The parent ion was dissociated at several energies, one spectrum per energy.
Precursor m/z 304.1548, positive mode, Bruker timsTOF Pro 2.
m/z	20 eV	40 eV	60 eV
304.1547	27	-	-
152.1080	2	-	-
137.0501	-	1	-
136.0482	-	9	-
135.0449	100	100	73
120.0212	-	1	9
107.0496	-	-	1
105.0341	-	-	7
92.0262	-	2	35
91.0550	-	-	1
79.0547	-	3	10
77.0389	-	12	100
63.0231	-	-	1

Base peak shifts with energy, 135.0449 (C8H7O2+) first, then 77.0389 (C6H5+) at the top of the ramp.
How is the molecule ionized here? [M+H]+. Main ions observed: 135.0449 C8H7O2+, 92.0262 C6H4O+, 79.0547 C6H7+, 77.0389 C6H5+. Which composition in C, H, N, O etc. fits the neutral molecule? C17H21NO4. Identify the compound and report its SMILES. COc1ccccc1C(=O)N1CCC(C(=O)O)C2CCCC21.
